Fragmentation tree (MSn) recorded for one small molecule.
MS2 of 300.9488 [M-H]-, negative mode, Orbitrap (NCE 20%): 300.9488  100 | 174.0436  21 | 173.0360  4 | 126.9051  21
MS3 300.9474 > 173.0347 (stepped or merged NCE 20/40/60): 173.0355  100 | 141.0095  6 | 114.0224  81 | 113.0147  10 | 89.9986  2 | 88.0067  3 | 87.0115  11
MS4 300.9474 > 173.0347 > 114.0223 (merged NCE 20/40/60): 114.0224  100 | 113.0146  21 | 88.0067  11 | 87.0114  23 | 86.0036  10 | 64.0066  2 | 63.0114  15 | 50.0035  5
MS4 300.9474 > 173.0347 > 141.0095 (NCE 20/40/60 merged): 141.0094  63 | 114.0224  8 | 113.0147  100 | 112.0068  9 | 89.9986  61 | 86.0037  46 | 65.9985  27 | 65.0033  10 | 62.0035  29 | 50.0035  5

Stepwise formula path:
C9H6IN2O2- -(HI)-> C9H5N2O2- -(C2H3O2)-> C7H2N2-
C9H6IN2O2- -(HI)-> C9H5N2O2- -(CH4O)-> C8HN2O-
Give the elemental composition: C9H7IN2O2. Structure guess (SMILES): COC(=O)c1ccc2n[nH]c(I)c2c1.
